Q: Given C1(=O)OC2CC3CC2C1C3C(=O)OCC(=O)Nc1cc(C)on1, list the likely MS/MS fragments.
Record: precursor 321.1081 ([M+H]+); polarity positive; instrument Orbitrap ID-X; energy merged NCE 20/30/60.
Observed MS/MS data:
91.054 380 | 93.070 993 | 95.049 157 | 99.055 125 | 105.044 62 | 157.061 321 | 183.065 631 | 321.108 1000
